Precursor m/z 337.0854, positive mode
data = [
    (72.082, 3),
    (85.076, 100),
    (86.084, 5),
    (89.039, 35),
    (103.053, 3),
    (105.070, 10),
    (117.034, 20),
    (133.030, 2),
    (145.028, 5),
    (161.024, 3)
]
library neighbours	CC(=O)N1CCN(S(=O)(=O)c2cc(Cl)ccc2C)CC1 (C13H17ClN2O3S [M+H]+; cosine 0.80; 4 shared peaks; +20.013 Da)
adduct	[M+H]+
neutral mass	336.0780
formula	C15H16N2O5S
rdbe	9
smiles	CC(=O)N1CCN(S(=O)(=O)c2ccc3oc(=O)ccc3c2)CC1
name	1-acetyl-4-[(2-oxochromen-6-yl)sulfonyl]piperazine
instrument	Bruker timsTOF Pro 2
collision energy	60 eV
ccs	180.1
